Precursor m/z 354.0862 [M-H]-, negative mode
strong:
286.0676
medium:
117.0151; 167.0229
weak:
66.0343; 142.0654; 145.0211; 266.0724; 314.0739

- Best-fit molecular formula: C16H13F4N3O2
- MS2 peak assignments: 266.0724 C15H9FN3O-, 167.0229 C5H3F4N2-, 66.0343 C4H4N-
- Substructures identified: amide, alcohol, benzene ring
- Please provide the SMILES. O=C(c1ccccc1-n1cccc1)N1N=C(C(F)F)CC1(O)C(F)F
- Instrument: Orbitrap ID-X
- CE: 30% (normalized)
